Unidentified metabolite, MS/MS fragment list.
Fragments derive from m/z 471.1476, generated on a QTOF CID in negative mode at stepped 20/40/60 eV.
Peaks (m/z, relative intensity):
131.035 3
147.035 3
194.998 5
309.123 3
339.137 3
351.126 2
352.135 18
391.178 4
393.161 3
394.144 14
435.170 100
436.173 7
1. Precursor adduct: [M+Cl]-
2. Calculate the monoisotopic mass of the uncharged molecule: 436.1780
3. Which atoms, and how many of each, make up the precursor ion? C20H28ClN4O5S-
4. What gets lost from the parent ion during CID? ClH (hydrogen chloride) to 435.170
5. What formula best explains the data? C20H28N4O5S
6. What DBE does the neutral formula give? 9
7. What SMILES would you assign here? CCC(CO)N1CCN(S(=O)(=O)c2cccc(C(=O)Nc3c(C)noc3C)c2)CC1
